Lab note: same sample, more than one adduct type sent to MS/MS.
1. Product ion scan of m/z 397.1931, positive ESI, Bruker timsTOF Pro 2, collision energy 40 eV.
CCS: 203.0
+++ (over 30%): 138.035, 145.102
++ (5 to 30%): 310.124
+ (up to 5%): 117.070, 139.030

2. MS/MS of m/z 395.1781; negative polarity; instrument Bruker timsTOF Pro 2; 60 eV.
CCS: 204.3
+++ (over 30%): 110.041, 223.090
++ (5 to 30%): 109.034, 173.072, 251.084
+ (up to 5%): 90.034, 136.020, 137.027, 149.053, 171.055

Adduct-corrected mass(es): 396.1858 from 397.1931 as [M+H]+, 396.1854 from 395.1781 as [M-H]-.
FORMULA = C23H25FN2O3
FRAGMENTS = from the [M+H]+ precursor, 310.124 C19H17FNO2+, 138.035 C7H5FNO+
SMILES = CC1(C(=O)Nc2ccc(C(=O)N3CCOCC3)c(F)c2)CCCc2ccccc21
NAME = N-[3-fluoro-4-(morpholine-4-carbonyl)phenyl]-1-methyl-1,2,3,4-tetrahydronaphthalene-1-carboxamide
